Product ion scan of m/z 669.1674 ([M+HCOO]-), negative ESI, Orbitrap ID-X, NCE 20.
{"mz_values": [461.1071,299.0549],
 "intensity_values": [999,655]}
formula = C28H32O16
precursor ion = C29H33O18-
fragments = 461.1071 C22H21O11-; 299.0549 C16H11O6-
rdbe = 13
class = Flavonoid glycosides
np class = Shikimates and Phenylpropanoids > Flavonoids > Flavonols
name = Complanatuside
smiles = COc1cc(O)c2c(=O)c(OC3OC(CO)C(O)C(O)C3O)c(-c3ccc(OC4OC(CO)C(O)C(O)C4O)cc3)oc2c1
reported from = Astragalus complanatus, Anthyllis onobrychoides
